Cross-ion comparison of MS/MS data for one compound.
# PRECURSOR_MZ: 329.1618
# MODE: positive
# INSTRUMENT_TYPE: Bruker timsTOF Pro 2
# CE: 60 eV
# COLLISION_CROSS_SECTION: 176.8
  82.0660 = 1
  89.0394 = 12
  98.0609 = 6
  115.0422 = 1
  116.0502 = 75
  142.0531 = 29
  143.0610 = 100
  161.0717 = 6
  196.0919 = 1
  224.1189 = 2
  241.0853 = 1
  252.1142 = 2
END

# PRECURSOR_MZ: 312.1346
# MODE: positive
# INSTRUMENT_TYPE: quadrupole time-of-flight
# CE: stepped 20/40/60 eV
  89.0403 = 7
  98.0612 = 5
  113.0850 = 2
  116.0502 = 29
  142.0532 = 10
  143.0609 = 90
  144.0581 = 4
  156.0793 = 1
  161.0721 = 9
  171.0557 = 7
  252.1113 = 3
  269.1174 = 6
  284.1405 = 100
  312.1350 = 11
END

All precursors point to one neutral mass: 328.1545 from 329.1618 as [M+H]+; 328.1539 from 312.1346 as [M+H-NH3]+.
- Formula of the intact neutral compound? C17H20N4O3
- Major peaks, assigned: from the [M+H]+ precursor, 161.0717 C9H9N2O+; 143.0610 C9H7N2+; 142.0531 C9H6N2+; 98.0609 C5H8NO+
- Canonical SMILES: COCC1(C(N)=O)CCCN1C(=O)c1cc(-n2cccc2)ccn1
